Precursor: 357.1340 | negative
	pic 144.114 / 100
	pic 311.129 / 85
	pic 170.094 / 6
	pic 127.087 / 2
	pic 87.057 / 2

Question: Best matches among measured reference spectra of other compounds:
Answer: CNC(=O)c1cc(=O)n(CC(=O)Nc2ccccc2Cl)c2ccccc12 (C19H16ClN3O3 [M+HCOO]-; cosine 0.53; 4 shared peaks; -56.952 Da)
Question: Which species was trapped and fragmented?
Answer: [M+HCOO]-
Question: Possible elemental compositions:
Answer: C11H24N2O6S (+0.9 ppm), C14H21ClN4O2 (+1.6 ppm), C17H25FS2 (-7.6 ppm); 39 CHNOPSFCl formulas within 10 ppm
Question: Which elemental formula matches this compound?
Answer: C14H21ClN4O2
Question: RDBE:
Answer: 6
Question: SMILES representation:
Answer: CC(C)(N)CNC(=O)CNC(=O)NCc1ccc(Cl)cc1
Question: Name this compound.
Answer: N-(2-amino-2-methylpropyl)-2-({[(4-chlorophenyl)methyl]carbamoyl}amino)acetamide
Question: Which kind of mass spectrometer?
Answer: Bruker timsTOF Pro 2
Question: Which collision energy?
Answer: 20/40/60 eV combined
Question: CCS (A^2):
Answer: 184.8
